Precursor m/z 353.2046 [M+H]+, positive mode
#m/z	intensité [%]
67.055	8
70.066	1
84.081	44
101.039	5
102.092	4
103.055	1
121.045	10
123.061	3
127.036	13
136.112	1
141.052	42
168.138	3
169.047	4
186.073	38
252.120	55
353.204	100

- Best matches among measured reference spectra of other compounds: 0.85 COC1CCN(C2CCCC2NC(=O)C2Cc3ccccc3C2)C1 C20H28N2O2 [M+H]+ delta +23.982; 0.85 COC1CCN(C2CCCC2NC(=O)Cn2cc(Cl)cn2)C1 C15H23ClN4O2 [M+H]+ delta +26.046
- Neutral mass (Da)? 352.1962
- State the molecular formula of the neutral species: C19H26F2N2O2
- Major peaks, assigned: 252.120 C14H16F2NO+; 141.052 C8H7F2+; 84.081 C5H10N+
- Predicted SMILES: COC1CCN(C2CCCC2NC(=O)CCc2cc(F)ccc2F)C1
- Exam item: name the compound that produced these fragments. 3-(2,5-difluorophenyl)-N-[(1R,2S)-2-(3-methoxypyrrolidin-1-yl)cyclopentyl]propanamide
- Instrument: Bruker timsTOF Pro 2
- Collision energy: stepped 20/40/60 eV
- CCS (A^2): 177.3
